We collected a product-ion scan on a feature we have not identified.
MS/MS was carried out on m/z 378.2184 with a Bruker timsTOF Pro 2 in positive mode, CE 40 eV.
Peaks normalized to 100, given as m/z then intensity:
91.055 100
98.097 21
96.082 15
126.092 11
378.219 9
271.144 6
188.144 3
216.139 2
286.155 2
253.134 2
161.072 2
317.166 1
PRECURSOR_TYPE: [M+H]+. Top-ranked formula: C23H27N3O2. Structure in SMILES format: CC1(C(=O)Nc2ccc3c(c2)NC(=O)CC3)CCN(Cc2ccccc2)CC1.
